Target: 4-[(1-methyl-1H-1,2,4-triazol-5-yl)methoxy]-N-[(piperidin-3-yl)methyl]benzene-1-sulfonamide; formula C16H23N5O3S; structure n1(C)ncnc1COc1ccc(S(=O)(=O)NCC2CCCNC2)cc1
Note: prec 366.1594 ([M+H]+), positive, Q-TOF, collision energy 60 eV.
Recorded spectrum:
LARGE [above 30% of base peak]: [96.056]
MEDIUM [5-30%]: [82.065 84.082 98.097]
SMALL [below 5%]: [97.089 116.050 160.088 170.072 171.080 188.084 204.078]
